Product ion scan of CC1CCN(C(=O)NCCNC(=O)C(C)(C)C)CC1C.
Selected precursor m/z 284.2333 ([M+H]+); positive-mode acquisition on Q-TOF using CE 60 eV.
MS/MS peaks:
# >30%
87.0560, 98.0971, 114.1283
# 5-30%
69.0707, 81.0702, 82.0657, 83.0738, 84.0814, 95.0856, 96.0819, 97.1017, 98.0616, 99.0559, 112.1121, 127.1235, 128.1073, 183.1497
# <5%
79.0549, 83.0862, 113.0843
